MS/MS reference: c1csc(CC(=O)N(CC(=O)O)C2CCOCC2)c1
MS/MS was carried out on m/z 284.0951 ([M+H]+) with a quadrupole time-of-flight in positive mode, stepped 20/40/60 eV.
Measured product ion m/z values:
67.054   0.055 = C5H7+ | 70.065   0.023 = C4H8N+ | 76.040   0.134 = C2H6NO2+
85.065   0.110 = C5H9O+ | 88.040   0.218 = C3H6NO2+ | 97.011   1.000 = C5H5S+
99.008   0.040 = C4H3O3+ | 114.092   0.091 = C6H12NO+ | 125.006   0.094 = C6H5OS+
138.038   0.043 = C7H8NS+ | 154.033   0.021 = C7H8NOS+ | 160.098   0.926 = C7H14NO3+
200.038   0.158 = C8H10NO3S+ | 284.097   0.028 = C13H18NO4S+
Collision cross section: 161.9
